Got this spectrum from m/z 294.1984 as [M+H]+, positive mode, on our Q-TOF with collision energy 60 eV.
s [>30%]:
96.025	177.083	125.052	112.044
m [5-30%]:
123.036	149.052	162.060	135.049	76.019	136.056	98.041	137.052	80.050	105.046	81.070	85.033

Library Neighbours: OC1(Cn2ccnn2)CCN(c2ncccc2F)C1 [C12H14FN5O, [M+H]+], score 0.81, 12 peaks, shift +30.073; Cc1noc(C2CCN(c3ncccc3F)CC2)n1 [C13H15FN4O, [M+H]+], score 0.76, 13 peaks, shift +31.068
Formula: C16H24FN3O
Precursor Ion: C16H25FN3O+
Smiles: CC(C)N(C)C(=O)CC1CCN(c2ncccc2F)CC1
Name: 2-[1-(3-fluoropyridin-2-yl)piperidin-4-yl]-N-methyl-N-(propan-2-yl)acetamide
